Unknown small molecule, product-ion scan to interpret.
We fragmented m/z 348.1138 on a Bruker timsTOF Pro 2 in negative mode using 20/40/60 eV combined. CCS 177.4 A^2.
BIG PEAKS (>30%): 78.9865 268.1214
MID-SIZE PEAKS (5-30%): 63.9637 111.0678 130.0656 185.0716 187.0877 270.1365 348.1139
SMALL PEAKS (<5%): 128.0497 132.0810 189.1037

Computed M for [M-H]-: 348.1138 + 1.0073 = 349.1211
There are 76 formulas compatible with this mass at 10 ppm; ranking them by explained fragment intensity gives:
C15H19N5O3S +0.6 ppm, 100%
C12H20FN5O4S -2.7 ppm, 100%
C13H24N3O4PS -4.1 ppm, 97%
Coverage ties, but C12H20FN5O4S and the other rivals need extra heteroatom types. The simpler C15H19N5O3S is right (+0.6 ppm; RDBE 9).
Annotated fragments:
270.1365 C14H16N5O-, loss of CH2O2S
268.1214 C14H14N5O-, loss of CH4O2S
187.0877 C11H11N2O-, loss of C4H7N3O2S
130.0656 C9H8N-, loss of C6H10N4O3S
111.0678 C4H7N4-, loss of C11H11NO3S
78.9865 CH3O2S-, loss of C14H15N5O
63.9637 O2S-, loss of C15H18N5O
With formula C15H19N5O3S, the structure that explains the spectrum is O=C(C1Cc2ccccc2CN1S(C)(=O)=O)N(C)Cc1nnc[nH]1.
